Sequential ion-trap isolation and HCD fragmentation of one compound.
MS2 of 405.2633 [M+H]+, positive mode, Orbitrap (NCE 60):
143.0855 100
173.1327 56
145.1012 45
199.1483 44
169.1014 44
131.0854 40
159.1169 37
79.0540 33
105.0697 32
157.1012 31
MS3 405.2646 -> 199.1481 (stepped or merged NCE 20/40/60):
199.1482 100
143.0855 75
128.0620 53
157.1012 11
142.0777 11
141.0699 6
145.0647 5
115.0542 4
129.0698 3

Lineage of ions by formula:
C24H37O5+ -(C9H18O5)-> C15H19+
formula: C24H36O5
np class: Polyketides > Cyclic polyketides > Monacolins and Monacolin derivatives
smiles: CCC(C)C(=O)OC1CC(C)C=C2C=CC(C)C(CCC3CC(O)CC(=O)O3)C21
name: lovastatin
reported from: Aspergillus terreus, Monascus ruber, Monascus purpureus and others
